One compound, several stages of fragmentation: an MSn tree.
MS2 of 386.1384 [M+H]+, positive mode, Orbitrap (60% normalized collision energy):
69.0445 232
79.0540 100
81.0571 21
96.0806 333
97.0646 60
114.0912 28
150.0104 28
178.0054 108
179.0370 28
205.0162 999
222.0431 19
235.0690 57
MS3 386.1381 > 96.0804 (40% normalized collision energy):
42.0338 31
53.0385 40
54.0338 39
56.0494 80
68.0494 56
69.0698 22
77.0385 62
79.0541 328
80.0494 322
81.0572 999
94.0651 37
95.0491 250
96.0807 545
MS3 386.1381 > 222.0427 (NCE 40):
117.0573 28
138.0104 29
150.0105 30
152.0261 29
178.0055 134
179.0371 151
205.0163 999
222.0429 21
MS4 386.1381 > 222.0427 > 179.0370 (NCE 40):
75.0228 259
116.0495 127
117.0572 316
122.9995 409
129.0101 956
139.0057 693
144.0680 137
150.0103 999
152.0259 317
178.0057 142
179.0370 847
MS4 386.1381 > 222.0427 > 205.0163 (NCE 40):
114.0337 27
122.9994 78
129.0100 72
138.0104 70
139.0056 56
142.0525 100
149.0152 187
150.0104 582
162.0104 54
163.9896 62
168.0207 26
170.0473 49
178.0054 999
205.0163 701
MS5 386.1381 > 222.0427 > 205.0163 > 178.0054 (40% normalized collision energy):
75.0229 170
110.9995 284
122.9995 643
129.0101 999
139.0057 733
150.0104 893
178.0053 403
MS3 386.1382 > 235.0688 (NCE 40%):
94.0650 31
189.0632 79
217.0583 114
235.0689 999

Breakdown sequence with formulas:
C19H21ClN5O2+ -(C13H11ClN4O2)-> C6H10N+
C19H21ClN5O2+ -(C9H12N2O)-> C10H9ClN3O+ -(CHNO)-> C9H8ClN2+
C19H21ClN5O2+ -(C9H12N2O)-> C10H9ClN3O+ -(H3N)-> C10H6ClN2O+ -(CHN)-> C9H5ClNO+
Question: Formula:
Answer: C19H20ClN5O2
Question: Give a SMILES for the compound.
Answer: O=C(NC1CC(Cn2ccnc2)CC1O)c1cn[nH]c1-c1ccc(Cl)cc1
